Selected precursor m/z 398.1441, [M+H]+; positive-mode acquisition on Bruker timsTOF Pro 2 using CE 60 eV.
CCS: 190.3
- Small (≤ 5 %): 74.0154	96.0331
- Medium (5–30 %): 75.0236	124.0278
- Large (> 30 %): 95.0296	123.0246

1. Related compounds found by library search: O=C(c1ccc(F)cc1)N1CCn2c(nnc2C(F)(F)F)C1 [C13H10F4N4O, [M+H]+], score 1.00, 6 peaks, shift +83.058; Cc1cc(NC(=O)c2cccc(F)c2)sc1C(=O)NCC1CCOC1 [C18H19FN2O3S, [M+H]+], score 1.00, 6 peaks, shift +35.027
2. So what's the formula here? C19H24FNO5S
3. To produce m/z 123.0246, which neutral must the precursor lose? C12H21NO4S
4. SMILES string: O=C(OCC(=O)N(C1CCCCC1)C1CCS(=O)(=O)C1)c1ccc(F)cc1
